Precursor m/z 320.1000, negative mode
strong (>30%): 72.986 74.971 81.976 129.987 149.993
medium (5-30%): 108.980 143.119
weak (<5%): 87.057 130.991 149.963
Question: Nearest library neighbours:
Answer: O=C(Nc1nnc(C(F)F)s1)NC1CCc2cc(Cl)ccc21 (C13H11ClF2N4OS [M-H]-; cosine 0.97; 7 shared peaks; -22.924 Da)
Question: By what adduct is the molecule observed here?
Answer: [M-H]-
Question: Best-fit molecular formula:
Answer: C11H17F2N5O2S
Question: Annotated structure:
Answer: CC(NC(=O)Nc1nnc(C(F)F)s1)C(=O)NC(C)(C)C
Question: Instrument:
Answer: Bruker timsTOF Pro 2
Question: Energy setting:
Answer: 60 eV
Question: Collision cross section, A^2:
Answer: 170.8
